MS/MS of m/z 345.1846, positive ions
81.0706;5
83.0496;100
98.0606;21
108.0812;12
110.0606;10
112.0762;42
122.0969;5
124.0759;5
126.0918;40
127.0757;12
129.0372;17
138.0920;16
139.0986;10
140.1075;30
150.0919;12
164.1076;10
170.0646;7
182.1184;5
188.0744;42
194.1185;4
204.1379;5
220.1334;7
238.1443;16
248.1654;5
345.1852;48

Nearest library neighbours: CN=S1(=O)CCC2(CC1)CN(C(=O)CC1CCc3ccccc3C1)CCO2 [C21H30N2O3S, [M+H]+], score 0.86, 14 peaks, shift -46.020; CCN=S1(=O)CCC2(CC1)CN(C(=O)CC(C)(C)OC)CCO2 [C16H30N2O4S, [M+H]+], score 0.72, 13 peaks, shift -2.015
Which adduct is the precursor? [M+H]+
MolecularFormula: C16H28N2O4S
What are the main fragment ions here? 188.0744 C8H14NO2S+, 140.1075 C8H14NO+, 126.0918 C7H12NO+, 112.0762 C6H10NO+, 83.0496 C5H7O+
What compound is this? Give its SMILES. CN=S1(=O)CCC2(CC1)CN(C(=O)C1CC(C)OC1C)CCO2
MS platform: Bruker timsTOF Pro 2
CE: 40 eV
Collision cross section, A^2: 184.1
